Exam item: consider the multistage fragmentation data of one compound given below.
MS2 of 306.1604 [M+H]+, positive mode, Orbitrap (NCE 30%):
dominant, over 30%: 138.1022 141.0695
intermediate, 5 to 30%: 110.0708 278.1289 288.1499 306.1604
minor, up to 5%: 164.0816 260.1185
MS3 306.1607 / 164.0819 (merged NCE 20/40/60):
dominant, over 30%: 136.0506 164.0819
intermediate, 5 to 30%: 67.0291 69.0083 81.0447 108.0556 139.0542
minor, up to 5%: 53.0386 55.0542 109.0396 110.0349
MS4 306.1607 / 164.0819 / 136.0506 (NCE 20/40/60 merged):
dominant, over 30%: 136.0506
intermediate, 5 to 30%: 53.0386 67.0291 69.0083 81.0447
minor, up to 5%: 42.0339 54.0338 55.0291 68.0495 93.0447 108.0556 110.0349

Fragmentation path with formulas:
C19H20N3O+, minus C11H10 gives C8H10N3O+, minus C2H4 gives C6H6N3O+
FORMULA	C19H19N3O
SMILES	O=C(Cc1ccc2ccccc2c1)Nc1cc(C2CCC2)[nH]n1
NAME	CDK5 inhibitor 20-223
